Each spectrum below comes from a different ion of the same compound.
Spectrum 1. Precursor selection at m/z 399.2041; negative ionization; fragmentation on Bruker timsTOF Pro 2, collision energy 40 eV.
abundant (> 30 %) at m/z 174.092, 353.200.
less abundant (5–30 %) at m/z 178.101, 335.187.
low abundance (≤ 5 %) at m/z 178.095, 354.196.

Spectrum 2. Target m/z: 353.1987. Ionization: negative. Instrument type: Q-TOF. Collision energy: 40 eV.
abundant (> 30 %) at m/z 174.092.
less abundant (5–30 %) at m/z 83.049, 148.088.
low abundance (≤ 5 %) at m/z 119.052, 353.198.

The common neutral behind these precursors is 354.2059 from 399.2041 as [M+HCOO]-; 354.2060 from 353.1987 as [M-H]-.
Question: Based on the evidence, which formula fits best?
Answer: C20H26N4O2
Question: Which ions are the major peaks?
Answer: from the [M-H]- precursor, 174.092 C11H12NO-; 148.088 C8H10N3-; 119.052 C8H7O-; 83.049 C5H7O-
Question: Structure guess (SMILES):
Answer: Cc1ccc(C2CC2)c(C(=O)NCC2CC(c3nncn3C)CC2O)c1
Question: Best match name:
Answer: 2-cyclopropyl-N-{[(1R,2R,4S)-2-hydroxy-4-(4-methyl-4H-1,2,4-triazol-3-yl)cyclopentyl]methyl}-5-methylbenzamide
